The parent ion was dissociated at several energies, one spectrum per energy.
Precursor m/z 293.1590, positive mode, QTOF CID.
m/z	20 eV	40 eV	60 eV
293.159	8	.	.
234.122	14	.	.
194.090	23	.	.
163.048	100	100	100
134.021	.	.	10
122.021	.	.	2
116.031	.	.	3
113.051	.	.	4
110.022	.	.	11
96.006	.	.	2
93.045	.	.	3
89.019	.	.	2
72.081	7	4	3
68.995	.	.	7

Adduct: [M+H]+
What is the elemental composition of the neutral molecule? C12H19F3N4O
Give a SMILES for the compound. CCCC(N)C(=O)N(C)Cc1cn(C)nc1C(F)(F)F
Give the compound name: 2-amino-N-methyl-N-{[1-methyl-3-(trifluoromethyl)-1H-pyrazol-4-yl]methyl}pentanamide
